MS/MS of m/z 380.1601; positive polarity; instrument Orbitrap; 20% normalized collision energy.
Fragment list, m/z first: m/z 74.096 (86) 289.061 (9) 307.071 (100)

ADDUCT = [M+H]+
CANDIDATE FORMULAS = C21H21N3O4 (-1.0 ppm), C16H30ClN3OS2 (+2.5 ppm), C14H21N9O2S (-2.8 ppm), C22H17N7 (-4.5 ppm), C11H22ClF4N7O (+4.7 ppm); 43 CHNOPSFCl formulas within 5 ppm
FORMULA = C21H21N3O4
PRECURSOR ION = C21H22N3O4+
SMILES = CCN(CC)C(=O)c1ccccc1NC(=O)CN1C(=O)c2ccccc2C1=O
